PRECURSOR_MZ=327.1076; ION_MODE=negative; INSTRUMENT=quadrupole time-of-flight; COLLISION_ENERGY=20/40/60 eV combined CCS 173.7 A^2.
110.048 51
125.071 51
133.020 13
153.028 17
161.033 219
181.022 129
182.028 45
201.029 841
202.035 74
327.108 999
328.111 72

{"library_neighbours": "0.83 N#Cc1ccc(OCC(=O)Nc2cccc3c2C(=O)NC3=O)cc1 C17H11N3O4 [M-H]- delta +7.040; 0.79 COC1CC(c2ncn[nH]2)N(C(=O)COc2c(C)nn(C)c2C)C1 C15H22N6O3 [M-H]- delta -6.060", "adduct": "[M-H]-", "neutral_mass": "328.1147", "formula": "C14H15F3N4O2", "fragments": "201.029 C8H4F3N2O-, 181.022 C8H3F2N2O-, 161.033 C6H4F3N2-, 125.071 C6H9N2O-, 110.048 C5H6N2O-", "groups": "amide; pyridine; pyrazole; trifluoromethyl", "smiles": "c1(C)c(OCC(=O)Nc2cc(C(F)(F)F)ccn2)c(C)nn1C", "name": "N-[4-(trifluoromethyl)pyridin-2-yl]-2-[(1,3,5-trimethyl-1H-pyrazol-4-yl)oxy]acetamide"}
